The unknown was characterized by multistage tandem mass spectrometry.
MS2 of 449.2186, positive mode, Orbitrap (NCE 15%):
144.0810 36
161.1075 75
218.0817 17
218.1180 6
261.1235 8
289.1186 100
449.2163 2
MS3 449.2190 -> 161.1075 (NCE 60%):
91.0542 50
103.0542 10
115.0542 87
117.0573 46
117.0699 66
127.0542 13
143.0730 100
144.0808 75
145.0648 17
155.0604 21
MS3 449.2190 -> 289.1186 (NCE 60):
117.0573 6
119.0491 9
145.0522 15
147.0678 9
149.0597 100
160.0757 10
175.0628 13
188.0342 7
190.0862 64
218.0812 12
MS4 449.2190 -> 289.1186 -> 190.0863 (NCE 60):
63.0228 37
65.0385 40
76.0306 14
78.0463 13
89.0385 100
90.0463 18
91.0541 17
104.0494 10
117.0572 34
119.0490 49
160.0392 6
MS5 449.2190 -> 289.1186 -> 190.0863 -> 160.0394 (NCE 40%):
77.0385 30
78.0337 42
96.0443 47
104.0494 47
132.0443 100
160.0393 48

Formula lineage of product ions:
C25H29N4O4+ -(C15H16N2O4)-> C10H13N2+
C25H29N4O4+ -(C10H12N2)-> C15H17N2O4+ -(C4H5NO2)-> C11H12NO2+ -(C2H6)-> C9H6NO2+
1. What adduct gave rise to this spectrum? [M+H]+
2. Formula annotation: C25H28N4O4
3. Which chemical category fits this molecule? Organic acids and derivatives / Carboxylic acids and derivatives
4. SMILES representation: COc1ccc(OC)c2c1cc(C(=O)NC(C)C(=O)NCCc1c[nH]c3ccccc13)n2C
